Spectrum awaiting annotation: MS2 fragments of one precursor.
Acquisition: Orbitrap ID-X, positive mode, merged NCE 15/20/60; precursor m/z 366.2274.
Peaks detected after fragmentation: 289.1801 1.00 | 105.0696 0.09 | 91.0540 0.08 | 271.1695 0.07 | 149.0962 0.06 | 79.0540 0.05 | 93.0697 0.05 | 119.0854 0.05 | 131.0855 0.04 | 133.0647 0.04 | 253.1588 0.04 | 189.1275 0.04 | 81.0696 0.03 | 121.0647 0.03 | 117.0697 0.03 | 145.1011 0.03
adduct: [M+NH4]+
formula: C20H28O5
groups: ester; lactone; ketone
smiles: C(=CCC)CC1C(=O)C=CC1(CCCCC1CCC(=O)O1)OC(C)=O
